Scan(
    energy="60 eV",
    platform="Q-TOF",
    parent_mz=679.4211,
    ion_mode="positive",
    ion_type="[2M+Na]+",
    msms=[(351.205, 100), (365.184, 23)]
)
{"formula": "C20H28N2O2"}
